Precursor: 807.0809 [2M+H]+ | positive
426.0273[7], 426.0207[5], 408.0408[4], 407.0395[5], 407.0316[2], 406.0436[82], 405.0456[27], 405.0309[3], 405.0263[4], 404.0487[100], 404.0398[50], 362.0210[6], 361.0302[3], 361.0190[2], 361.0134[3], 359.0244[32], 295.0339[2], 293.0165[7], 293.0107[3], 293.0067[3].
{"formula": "C16H13ClF3N3O2S", "instrument": "Bruker timsTOF Pro 2", "collision_energy": "40 eV", "ccs": "277.4"}
